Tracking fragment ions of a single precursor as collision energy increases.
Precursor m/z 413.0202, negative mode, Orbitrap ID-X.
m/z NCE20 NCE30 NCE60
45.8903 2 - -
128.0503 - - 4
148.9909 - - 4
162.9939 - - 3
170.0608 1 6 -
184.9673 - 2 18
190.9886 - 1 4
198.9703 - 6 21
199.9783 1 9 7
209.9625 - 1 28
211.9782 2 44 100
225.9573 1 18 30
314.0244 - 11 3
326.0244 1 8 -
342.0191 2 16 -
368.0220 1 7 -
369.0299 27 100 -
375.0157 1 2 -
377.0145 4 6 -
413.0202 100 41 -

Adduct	[M-H]-
Formula	C19H12Cl2N4O3
Class	Organoheterocyclic compounds > Benzofurans > Benzofuranones
Smiles	c1cc(Cl)c(Cl)c2nc(-n3[nH]c(C)c(C4OC(=O)c5ccccc54)c3=O)[nH]c12
